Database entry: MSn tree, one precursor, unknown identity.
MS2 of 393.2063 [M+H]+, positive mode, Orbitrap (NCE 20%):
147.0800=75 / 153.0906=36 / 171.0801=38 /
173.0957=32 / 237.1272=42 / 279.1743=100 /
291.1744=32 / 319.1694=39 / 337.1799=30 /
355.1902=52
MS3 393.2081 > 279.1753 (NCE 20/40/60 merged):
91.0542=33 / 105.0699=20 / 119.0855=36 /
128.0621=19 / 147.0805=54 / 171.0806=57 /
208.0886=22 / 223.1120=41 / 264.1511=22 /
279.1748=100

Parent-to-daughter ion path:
C22H30FO5+ -(C5H6O3)-> C17H24FO2+
Formula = C22H29FO5
Smiles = CC1CC2C3CCC4=CC(=O)C=CC4(C)C3(F)C(O)CC2(C)C1(O)C(=O)CO
